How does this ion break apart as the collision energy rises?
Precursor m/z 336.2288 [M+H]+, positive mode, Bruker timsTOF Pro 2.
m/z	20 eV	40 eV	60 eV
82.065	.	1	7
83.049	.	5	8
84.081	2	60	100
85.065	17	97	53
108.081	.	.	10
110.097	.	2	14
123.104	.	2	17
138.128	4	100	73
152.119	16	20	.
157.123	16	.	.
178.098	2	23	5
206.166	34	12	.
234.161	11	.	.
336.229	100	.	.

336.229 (C18H30N3O3+) rules the low-energy spectrum, and 84.081 (C5H10N+) rules the high-energy one.
1. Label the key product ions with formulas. 234.161 C13H20N3O+; 206.166 C12H20N3+; 178.098 C9H12N3O+; 157.123 C9H17O2+; 152.119 C8H14N3+; 138.128 C9H16N+; 123.104 C8H13N+; 110.097 C7H12N+
2. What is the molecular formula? C18H29N3O3
3. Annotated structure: CC(C)C(OCC1CCCO1)C(=O)N1CCCC(n2cccn2)C1
4. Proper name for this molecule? 3-methyl-2-[(oxolan-2-yl)methoxy]-1-[3-(1H-pyrazol-1-yl)piperidin-1-yl]butan-1-one
